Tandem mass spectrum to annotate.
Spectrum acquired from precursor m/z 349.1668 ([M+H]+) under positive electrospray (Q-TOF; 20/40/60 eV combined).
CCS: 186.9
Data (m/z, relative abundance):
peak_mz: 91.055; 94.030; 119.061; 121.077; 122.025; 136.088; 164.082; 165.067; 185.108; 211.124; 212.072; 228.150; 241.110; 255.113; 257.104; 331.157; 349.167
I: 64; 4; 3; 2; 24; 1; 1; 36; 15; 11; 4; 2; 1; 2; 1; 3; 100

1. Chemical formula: C20H20N4O2
2. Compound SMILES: O=C(NCCN(Cc1ccccc1)c1ccccn1)c1ccc(O)nc1
